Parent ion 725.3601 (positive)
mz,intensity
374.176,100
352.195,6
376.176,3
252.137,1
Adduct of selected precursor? [2M+Na]+
Assigned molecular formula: C19H29NO3S
For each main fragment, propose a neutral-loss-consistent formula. 374.176 C19H29NNaO3S+
Structure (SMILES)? CC(C)CS(=O)(=O)CCC(=O)N1CCCC(c2ccccc2)CC1
Instrument: Bruker timsTOF Pro 2
Energy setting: 20/40/60 eV combined
Collision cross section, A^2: 265.5
